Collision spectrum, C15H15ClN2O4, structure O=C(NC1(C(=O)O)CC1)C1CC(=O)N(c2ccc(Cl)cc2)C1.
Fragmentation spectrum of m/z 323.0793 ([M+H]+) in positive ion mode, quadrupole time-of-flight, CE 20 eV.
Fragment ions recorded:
> 30 %: 323.080 / 140.026
5–30 %: 305.069 / 194.037 / 184.061 / 166.050
≤ 5 %: 222.032 / 138.055
Collision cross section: 173.1
